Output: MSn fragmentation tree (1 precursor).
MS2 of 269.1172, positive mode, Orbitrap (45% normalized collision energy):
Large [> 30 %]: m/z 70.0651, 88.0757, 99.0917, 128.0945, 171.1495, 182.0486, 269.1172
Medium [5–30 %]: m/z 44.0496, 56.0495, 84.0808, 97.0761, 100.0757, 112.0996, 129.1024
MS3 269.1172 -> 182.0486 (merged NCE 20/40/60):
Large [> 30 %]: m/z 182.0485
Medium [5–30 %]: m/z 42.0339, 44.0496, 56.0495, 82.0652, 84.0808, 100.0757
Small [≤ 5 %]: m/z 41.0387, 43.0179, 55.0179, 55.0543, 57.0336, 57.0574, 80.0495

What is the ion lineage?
C9H21N2O5S+ -(C4H9NO)-> C5H12NO4S+
Identify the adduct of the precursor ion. [M+H]+. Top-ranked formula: C9H20N2O5S. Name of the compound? HEPPSO. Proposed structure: O=S(=O)(O)CC(O)CN1CCN(CCO)CC1.
